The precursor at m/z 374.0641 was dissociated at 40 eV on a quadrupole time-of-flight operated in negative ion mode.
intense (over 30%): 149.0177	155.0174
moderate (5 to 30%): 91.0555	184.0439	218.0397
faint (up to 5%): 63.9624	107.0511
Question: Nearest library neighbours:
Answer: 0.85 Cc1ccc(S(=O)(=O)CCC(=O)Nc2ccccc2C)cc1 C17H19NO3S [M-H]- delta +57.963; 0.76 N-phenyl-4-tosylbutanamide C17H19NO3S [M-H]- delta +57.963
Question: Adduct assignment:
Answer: [M-H]-
Question: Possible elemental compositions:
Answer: C17H17N3O3S2 (+0.6 ppm), C14H18FN3O4S2 (-2.4 ppm), C12H19ClFNO9 (-5.0 ppm), C10H19F5NO4PS (+5.7 ppm); 141 CHNOPSFCl formulas within 10 ppm
Question: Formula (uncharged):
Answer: C17H17N3O3S2
Question: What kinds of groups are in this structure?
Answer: amide; sulfonamide; benzene ring; thiazole
Question: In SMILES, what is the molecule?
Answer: Cc1ccc(S(=O)(=O)N(C)CC(=O)Nc2nc3ccccc3s2)cc1
